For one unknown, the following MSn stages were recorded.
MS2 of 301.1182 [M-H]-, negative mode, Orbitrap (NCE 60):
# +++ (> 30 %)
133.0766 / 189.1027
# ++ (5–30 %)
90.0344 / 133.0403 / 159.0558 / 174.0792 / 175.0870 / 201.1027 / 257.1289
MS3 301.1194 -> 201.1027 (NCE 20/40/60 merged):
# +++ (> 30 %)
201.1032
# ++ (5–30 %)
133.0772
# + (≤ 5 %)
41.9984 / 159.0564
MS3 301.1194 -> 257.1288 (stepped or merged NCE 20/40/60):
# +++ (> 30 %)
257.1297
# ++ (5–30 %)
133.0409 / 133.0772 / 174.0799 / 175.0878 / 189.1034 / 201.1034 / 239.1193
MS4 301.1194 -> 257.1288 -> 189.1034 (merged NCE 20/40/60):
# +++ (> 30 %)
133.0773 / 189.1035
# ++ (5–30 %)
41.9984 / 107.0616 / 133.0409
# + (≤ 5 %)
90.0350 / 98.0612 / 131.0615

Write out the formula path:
C16H17N2O4- -(C4H4O3)-> C12H13N2O-
C16H17N2O4- -(CO2)-> C15H17N2O2- -(C4H4O)-> C11H13N2O-
FORMULA	C16H18N2O4
SMILES	C(=O)(Nc1cccc(N2CCCCC2=O)c1)C1(C(=O)O)CC1
